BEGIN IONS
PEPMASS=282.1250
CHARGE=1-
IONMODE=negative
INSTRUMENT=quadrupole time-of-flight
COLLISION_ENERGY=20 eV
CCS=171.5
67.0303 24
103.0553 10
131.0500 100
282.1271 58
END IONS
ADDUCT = [M-H]-
FORMULA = C16H17N3O2
GROUPS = amide; benzene ring; furan; imidazole
SMILES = Cc1c(C(=O)NC(C)Cn2ccnc2)oc2ccccc12
